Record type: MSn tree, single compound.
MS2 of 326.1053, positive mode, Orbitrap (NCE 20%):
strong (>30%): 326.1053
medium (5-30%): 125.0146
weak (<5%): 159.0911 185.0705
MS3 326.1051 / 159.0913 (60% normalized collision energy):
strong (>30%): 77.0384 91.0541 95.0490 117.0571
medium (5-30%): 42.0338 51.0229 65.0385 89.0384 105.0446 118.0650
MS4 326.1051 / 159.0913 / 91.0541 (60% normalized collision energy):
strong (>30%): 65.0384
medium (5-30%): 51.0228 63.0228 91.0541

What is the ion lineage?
C18H17ClN3O+, minus C8H6ClNO gives C10H11N2+, minus C3H4N2 gives C7H7+
Adduct	[M+H]+
Formula	C18H16ClN3O
Smiles	Cc1cc(C(=O)NCc2ccc(Cl)cc2)n(-c2ccccc2)n1
Name	N-[(4-CHLOROPHENYL)METHYL]-3-METHYL-1-PHENYL-1H-PYRAZOLE-5-CARBOXAMIDE
